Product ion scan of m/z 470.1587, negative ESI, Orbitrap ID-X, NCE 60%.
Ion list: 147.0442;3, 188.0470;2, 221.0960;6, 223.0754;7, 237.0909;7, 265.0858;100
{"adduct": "[M-H]-", "neutral_mass": "471.1682", "formula": "C28H25NO6", "smiles": "Cc1c(Cc2ccccc2)c(=O)oc2cc(OCC(=O)NC(Cc3ccccc3)C(=O)O)ccc12"}
